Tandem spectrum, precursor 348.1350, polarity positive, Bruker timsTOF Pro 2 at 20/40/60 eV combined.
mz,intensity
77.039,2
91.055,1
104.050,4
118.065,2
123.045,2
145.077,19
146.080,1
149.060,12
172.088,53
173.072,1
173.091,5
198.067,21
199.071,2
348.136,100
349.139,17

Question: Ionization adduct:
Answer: [M+H]+
Question: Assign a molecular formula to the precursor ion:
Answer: C20H18N3O3+
Question: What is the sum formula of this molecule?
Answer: C20H17N3O3
Question: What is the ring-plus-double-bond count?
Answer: 14
Question: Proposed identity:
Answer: 2-(2,3-dihydro-1,4-benzodioxin-6-yl)-N-(2-phenylpyrimidin-5-yl)acetamide
Question: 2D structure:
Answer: O=C(Cc1ccc2c(c1)OCCO2)Nc1cnc(-c2ccccc2)nc1
